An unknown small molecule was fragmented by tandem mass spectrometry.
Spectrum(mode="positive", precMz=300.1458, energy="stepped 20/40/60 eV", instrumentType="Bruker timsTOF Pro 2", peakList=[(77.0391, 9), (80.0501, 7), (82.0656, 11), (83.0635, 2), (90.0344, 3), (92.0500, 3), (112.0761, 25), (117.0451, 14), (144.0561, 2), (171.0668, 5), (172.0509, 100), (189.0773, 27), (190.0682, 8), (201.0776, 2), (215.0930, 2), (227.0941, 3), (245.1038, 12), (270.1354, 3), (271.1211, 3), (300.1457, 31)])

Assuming [M+H]+, what neutral mass results? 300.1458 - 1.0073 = 299.1385 Da.
At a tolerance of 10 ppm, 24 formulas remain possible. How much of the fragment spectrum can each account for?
C7H19ClFN9O 0.0 ppm, 73%
C15H17N5O2 +1.0 ppm, 96%
C10H18ClN9 +3.9 ppm, 80%
C8H22FN7S2 +7.7 ppm, 71%
C13H16F3N5 +9.2 ppm, 91%
Second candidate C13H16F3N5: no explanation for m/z 271.1211. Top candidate C15H17N5O2: C14H15N4O2+.
Scoring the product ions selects C15H17N5O2 (mass error +1.0 ppm, RDBE 10).
Annotated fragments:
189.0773 C9H9N4O+, loss of C6H9NO
172.0509 C9H6N3O+, loss of C6H12N2O
117.0451 C7H5N2+, loss of C8H13N3O2
112.0761 C6H10NO+, loss of C9H8N4O
82.0656 C5H8N+, loss of C10H10N4O2
80.0501 C5H6N+, loss of C10H12N4O2
77.0391 C6H5+, loss of C9H13N5O2; phenyl
Confirmed: O=C(c1ncn(-c2ccccc2)n1)N1CC(NC2COC2)C1 (C15H17N5O2).
